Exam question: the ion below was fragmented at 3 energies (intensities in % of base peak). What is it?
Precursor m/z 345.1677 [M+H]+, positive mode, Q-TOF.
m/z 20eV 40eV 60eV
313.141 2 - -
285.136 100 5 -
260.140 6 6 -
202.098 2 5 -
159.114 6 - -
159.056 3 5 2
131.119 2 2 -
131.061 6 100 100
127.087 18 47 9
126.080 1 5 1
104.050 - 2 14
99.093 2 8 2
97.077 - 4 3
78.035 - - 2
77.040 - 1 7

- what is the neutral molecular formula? C16H20N6O3
- SMILES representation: COCCN1CCN(C(=O)Cc2ccc(-n3cnnn3)cc2)CC1=O
